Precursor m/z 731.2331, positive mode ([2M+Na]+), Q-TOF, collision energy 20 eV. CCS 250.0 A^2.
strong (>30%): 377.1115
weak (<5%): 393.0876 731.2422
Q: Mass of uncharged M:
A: 354.1216
Q: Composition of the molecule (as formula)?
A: C19H18N2O5
Q: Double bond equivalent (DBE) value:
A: 12
